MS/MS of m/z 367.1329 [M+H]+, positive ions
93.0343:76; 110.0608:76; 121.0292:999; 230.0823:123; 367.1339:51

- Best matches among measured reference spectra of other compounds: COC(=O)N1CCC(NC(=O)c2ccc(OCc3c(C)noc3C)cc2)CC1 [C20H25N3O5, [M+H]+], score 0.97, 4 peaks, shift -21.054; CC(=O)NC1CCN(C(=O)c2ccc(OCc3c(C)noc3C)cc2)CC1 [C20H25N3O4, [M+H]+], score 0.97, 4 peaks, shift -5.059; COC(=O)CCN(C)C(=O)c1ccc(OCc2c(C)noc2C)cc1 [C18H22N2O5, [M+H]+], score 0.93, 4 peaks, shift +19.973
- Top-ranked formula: C17H22N2O5S
- Give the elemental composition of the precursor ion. C17H23N2O5S+
- Can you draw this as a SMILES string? o1nc(C)c(COc2ccc(C(=O)NCCCS(C)(=O)=O)cc2)c1C
- MS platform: Bruker timsTOF Pro 2
- Energy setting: stepped 20/40/60 eV
- Collision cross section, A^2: 191.4
